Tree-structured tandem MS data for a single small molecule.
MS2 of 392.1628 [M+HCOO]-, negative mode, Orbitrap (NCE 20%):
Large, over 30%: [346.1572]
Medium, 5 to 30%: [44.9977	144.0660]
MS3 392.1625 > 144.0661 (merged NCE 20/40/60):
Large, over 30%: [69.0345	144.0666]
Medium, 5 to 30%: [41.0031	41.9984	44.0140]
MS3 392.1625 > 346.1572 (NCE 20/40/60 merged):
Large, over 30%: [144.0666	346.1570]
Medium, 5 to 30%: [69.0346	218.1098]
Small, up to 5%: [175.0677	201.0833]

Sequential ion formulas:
C19H23FN3O5- -(C13H13FN2O2)-> C6H10NO3-
C19H23FN3O5- -(CH2O2)-> C18H21FN3O3-
Chemical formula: C18H22FN3O3. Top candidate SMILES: Cc1c(C(C)NC(=O)C2(O)CCOCC2)cnn1-c1ccc(F)cc1.
